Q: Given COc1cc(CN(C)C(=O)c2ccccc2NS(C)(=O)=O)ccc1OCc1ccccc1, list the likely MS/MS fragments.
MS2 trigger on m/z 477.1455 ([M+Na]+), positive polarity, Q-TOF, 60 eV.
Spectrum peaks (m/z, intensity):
Tall (above 30% of base peak): 188.070 91.056. Medium (5-30%): 397.159 306.082 249.029 159.046 159.043 159.040 147.043 133.076 132.069 63.024.
CCS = 197.7
